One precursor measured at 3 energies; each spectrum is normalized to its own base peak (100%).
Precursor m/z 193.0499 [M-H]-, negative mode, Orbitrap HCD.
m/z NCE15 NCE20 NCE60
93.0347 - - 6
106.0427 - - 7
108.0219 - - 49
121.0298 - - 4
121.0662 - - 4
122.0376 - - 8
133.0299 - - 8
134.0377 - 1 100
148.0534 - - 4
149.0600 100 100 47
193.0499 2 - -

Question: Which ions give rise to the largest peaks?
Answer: 134.0377 C8H6O2-, 108.0219 C6H4O2-
Question: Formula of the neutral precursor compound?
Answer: C10H10O4
Question: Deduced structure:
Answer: Oc1cccc2c1OCC(C(=O)O)C2
